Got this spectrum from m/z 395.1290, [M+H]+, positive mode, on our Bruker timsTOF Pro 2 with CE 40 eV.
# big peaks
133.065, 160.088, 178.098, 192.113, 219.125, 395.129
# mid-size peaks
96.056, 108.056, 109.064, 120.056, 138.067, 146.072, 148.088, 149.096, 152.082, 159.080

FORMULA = C18H20ClFN4O3
SMILES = COC1CC(CNC(=O)COc2ccc(F)cc2Cl)N(c2ccncn2)C1
